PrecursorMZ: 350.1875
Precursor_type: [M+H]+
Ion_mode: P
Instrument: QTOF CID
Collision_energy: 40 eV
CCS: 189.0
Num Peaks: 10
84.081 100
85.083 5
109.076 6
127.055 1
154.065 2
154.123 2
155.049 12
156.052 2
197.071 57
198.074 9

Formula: C21H23N3O2
Smiles: CC(C)C(=O)N1CCCCC1c1nnc(-c2ccc3ccccc3c2)o1
